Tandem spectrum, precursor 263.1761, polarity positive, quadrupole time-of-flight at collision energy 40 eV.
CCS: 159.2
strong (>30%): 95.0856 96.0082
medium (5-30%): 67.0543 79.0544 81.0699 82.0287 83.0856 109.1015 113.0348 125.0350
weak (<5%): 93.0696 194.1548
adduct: [M+H]+
fragments: 125.0350 C5H5N2O2+; 109.1015 C8H13+; 96.0082 C4H2NO2+; 95.0856 C7H11+; 81.0699 C6H9+
formula: C15H22N2O2
smiles: O=C(c1ccon1)N1CCCC2(CCCCCC2)C1
